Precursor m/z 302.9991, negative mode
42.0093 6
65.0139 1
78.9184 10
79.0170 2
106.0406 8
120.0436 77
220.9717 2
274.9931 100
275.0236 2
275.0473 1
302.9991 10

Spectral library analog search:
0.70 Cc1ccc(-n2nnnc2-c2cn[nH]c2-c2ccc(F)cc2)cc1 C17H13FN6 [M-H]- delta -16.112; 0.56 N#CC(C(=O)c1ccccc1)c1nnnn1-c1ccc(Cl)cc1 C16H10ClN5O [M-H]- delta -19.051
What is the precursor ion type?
[M-H]-
Formula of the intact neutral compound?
C11H9BrN6
Notable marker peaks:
78.9184 = bromide
double_bond_equivalents:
10
Identify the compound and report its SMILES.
Cc1[nH]ncc1-c1nnnn1-c1ccc(Br)cc1
Which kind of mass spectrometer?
Orbitrap ID-X
Which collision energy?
merged NCE 20/30/60
